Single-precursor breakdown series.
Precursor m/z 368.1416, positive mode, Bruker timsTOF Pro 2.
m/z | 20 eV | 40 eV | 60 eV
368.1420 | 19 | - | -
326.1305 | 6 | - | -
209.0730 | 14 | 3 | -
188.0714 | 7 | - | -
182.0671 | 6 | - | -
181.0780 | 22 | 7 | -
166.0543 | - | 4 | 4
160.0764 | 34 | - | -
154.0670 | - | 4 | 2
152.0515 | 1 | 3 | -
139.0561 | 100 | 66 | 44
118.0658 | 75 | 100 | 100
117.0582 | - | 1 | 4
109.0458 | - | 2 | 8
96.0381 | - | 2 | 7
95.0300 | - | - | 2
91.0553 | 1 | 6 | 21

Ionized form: [M+H]+. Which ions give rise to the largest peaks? 209.0730 C10H10FN2O2+; 181.0780 C9H10FN2O+; 139.0561 C8H8FO+. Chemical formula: C20H18FN3O3. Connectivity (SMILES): COc1ccc(Cc2noc(C3Cc4ccccc4N3C(C)=O)n2)c(F)c1. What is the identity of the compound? 1-[(2S)-2-{3-[(2-fluoro-4-methoxyphenyl)methyl]-1,2,4-oxadiazol-5-yl}-2,3-dihydro-1H-indol-1-yl]ethan-1-one.
